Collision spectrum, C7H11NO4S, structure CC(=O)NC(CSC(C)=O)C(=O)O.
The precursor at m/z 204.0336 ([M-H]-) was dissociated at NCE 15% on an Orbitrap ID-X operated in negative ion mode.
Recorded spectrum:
mz 59.013 abund 12 C2H3O2-
mz 74.991 abund 100 C2H3OS-
mz 100.022 abund 7 C4H6NS-
mz 110.025 abund 4 C5H4NO2-
mz 144.012 abund 6 C5H6NO2S-
mz 162.023 abund 24 C5H8NO3S-
